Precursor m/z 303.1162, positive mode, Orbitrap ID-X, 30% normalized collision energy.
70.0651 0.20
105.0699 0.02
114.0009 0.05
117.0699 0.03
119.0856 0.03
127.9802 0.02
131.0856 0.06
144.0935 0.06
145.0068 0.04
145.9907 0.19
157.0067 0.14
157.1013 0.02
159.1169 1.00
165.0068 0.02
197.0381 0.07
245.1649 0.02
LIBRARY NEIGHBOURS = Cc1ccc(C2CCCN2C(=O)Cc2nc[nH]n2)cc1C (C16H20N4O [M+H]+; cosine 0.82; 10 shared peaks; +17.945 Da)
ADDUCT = [M+H]+
FORMULA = C16H18N2O2S
FRAGMENTS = 159.1169 C12H15+, 157.0067 C5H5N2O2S+, 70.0651 C4H8N+
SMILES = Cc1cccc(C2CCCN2C(=O)c2csc(=O)[nH]2)c1C
